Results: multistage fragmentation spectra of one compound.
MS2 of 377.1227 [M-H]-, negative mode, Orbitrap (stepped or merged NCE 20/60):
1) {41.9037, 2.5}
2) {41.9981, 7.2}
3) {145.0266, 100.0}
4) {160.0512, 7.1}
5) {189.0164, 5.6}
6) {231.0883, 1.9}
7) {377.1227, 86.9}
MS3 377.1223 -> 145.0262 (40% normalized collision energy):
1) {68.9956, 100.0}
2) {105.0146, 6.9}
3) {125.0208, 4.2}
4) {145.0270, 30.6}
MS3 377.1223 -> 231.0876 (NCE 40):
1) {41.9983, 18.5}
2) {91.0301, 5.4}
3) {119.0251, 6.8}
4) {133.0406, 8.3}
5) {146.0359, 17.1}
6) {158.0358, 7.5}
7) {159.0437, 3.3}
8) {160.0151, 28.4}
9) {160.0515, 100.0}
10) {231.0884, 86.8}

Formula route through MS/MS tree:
C18H16F3N4O2- -(C11H12N4O2)-> C7H4F3-
C18H16F3N4O2- -(C7H5F3)-> C11H11N4O2-
Question: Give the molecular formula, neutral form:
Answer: C18H17F3N4O2
Question: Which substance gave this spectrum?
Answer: N-[6-(3-ethyl-2-oxoimidazolidin-1-yl)pyridin-3-yl]-4-(trifluoromethyl)benzamide
Question: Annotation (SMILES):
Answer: CCN1CCN(c2ccc(NC(=O)c3ccc(C(F)(F)F)cc3)cn2)C1=O
